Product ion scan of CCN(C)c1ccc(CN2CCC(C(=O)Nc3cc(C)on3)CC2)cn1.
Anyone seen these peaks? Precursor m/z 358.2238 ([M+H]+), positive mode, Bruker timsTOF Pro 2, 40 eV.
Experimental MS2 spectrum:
s (>30%): 149.1082
m (5-30%): 121.0766; 94.0656
w (<5%): 151.1239; 134.0845
CCS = 183.8
